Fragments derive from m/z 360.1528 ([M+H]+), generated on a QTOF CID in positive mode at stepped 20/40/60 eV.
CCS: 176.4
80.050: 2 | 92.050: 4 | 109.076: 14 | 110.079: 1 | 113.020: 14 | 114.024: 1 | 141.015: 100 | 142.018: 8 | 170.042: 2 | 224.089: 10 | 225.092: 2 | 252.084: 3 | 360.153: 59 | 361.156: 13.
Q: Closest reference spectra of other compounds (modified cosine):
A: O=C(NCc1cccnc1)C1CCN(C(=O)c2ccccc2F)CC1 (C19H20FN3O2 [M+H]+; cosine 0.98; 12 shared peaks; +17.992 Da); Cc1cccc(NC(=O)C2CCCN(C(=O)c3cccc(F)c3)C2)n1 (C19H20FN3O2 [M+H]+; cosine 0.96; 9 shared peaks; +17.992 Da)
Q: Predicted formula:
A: C19H19F2N3O2
Q: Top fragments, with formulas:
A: 224.089 C12H12F2NO+; 141.015 C7H3F2O+; 113.020 C6H3F2+; 109.076 C6H9N2+; 92.050 C6H6N+
Q: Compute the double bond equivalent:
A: 11
Q: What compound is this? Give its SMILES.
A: C1CN(C(=O)c2ccc(F)cc2F)CCC1C(=O)NCc1cccnc1
